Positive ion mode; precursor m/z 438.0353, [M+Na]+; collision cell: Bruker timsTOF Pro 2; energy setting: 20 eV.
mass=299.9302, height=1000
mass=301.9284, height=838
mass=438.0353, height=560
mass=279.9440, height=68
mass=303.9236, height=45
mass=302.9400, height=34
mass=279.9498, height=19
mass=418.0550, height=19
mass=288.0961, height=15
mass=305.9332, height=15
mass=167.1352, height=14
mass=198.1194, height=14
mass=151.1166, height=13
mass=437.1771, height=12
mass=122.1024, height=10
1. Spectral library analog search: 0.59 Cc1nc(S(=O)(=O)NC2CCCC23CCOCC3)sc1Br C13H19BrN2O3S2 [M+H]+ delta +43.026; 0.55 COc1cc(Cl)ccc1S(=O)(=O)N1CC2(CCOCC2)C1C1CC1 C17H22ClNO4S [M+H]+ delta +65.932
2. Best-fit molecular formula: C17H22BrNO4S
3. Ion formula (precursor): C17H22BrNNaO4S+
4. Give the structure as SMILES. COc1ccc(Br)cc1S(=O)(=O)N1CC2(CCOCC2)C1C1CC1
